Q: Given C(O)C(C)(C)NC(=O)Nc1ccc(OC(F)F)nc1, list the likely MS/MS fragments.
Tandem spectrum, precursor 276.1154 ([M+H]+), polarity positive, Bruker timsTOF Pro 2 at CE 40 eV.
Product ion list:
strong (>30%): 93.045 119.024
medium (5-30%): 91.029 109.040 111.056 136.051 137.035 139.031 161.053 187.032
weak (<5%): 81.045 113.051 167.026 204.059
